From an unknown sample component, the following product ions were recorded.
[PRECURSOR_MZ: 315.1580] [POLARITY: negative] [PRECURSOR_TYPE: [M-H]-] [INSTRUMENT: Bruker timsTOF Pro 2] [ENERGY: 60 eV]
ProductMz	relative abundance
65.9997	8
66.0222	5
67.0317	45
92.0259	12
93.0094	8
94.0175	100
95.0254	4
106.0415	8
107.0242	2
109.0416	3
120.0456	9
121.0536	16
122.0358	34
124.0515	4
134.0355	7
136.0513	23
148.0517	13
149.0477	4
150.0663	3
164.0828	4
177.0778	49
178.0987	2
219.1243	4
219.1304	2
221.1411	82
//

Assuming [M-H]-, what neutral mass results? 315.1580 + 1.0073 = 316.1653 Da.
Mass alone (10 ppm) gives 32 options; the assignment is C15H20N6O2, error +1.6 ppm, RDBE 9.
Diagnostic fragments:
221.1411 C11H17N4O-, loss of C4H2N2O
177.0778 C8H9N4O-, loss of C7H10N2O
148.0517 C7H6N3O-, loss of C8H13N3O
136.0513 C6H6N3O-, loss of C9H13N3O
122.0358 C5H4N3O-, loss of C10H15N3O
121.0536 C5H5N4-, loss of C10H14N2O2
106.0415 C5H4N3-, loss of C10H15N3O2
92.0259 C4H2N3-, loss of C11H17N3O2
67.0317 C3H3N2-, loss of C12H16N4O2
Here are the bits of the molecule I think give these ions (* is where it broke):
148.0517 *CCN(C*)C(=O)c1cn[nH]c1
Record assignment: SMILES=CCCC1CN(C(=O)c2cn[nH]c2)CCN1C(=O)c1cn[nH]c1; formula=C15H20N6O2
